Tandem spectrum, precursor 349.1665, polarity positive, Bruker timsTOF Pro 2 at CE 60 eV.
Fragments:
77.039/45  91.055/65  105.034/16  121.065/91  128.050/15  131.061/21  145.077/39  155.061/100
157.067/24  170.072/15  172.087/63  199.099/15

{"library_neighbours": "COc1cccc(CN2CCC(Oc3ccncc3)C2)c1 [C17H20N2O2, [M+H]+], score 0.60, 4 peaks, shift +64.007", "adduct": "[M+H]+", "neutral_mass": "348.1586", "candidate_formulas": "C17H21FN4O3 (-1.6 ppm), C20H20N4O2 (+1.7 ppm), C9H26ClFN8OS (-8.8 ppm), C14H24F4O5 (+9.3 ppm); 64 CHNOPSFCl formulas within 10 ppm", "formula": "C20H20N4O2", "precursor_ion": "C20H21N4O2+", "fragments": "155.061 C10H7N2+, 121.065 C8H9O+, 91.055 C7H7+", "diagnostic_ions": "91.055 = benzyl/tropylium; 77.039 = phenyl", "smiles": "COC(C(=O)N1CCc2nc[nH]c2C1c1cccnc1)c1ccccc1"}
